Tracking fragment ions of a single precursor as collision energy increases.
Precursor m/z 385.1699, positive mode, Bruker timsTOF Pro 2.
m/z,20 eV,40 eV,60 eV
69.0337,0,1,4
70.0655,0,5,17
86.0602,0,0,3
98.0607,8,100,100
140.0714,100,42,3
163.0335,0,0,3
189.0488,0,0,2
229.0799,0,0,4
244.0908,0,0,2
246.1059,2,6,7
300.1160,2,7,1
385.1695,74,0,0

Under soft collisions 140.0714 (C7H10NO2+) leads; under hard collisions 98.0607 (C5H8NO+) leads.
Question: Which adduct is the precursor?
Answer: [M+H]+
Question: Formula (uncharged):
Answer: C20H24N4O2S
Question: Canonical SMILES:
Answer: O=C1CCCN1CCC(=O)N1CCC(c2nc(-c3ccncc3)cs2)CC1
